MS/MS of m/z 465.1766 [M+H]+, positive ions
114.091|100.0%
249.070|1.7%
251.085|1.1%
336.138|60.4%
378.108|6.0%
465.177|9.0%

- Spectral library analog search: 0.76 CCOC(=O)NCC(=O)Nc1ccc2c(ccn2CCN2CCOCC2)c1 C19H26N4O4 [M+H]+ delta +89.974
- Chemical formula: C22H26F2N4O3S
- Looking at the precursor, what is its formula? C22H27F2N4O3S+
- Major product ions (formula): 378.108 C18H18F2N3O2S+, 336.138 C16H22N3O3S+, 114.091 C6H12NO+
- Which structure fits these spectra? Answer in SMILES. O=C(CSc1nc(=O)n(CCN2CCOCC2)c2c1CCCC2)Nc1ccc(F)c(F)c1
- Which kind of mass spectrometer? Orbitrap ID-X
- Energy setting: 20% (normalized)
